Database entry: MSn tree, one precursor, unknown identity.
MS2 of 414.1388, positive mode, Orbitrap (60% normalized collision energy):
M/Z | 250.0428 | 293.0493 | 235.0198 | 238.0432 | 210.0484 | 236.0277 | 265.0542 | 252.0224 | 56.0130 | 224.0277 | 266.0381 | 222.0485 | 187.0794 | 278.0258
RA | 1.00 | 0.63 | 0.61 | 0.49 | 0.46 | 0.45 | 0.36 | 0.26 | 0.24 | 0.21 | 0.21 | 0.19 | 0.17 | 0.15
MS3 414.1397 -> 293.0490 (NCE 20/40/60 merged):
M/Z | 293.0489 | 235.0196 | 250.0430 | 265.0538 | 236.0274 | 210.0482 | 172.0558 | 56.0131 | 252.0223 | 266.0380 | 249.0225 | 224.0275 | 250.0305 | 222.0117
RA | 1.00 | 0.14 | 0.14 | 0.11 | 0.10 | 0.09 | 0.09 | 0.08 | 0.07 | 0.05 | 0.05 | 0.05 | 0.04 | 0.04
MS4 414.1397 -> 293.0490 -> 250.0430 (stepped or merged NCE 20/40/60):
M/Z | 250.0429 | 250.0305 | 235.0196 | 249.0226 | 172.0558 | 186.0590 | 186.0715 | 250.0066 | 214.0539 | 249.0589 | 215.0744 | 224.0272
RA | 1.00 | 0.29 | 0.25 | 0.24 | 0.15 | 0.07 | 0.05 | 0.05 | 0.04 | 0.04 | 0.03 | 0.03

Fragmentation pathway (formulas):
C22H22ClFN3O2+ -(C8H11N)-> C14H11ClFN2O2+ -(CHNO)-> C13H10ClFNO+
1. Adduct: [M+H]+
2. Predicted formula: C22H21ClFN3O2
3. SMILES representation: Cc1ccc(C)c(NC(=O)N2CCc3c(c(=O)c4ccc(Cl)c(F)c4n3C)C2)c1
